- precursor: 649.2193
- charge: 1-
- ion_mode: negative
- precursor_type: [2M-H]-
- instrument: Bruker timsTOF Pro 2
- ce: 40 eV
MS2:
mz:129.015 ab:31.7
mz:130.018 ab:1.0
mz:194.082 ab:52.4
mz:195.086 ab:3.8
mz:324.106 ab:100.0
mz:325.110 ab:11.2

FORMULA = C16H17F2NO4
FRAGMENTS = 194.082 C10H12NO3-
SMILES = O=C(O)C1CC1C(=O)N1CCC(Oc2ccc(F)cc2F)CC1
